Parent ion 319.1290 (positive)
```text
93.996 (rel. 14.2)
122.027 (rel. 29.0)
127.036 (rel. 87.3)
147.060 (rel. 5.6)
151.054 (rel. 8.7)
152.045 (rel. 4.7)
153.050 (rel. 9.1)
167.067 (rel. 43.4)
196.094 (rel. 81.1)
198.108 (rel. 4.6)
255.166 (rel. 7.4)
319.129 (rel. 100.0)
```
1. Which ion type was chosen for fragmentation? [M+H]+
2. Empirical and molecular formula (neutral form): C14H20F2N2O2S
3. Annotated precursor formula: C14H21F2N2O2S+
4. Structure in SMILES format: N1(S(=O)(=O)N(C)CC)CCCC(c2cc(F)ccc2F)C1
5. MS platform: Bruker timsTOF Pro 2
6. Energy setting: 20/40/60 eV combined
7. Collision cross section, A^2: 168.6
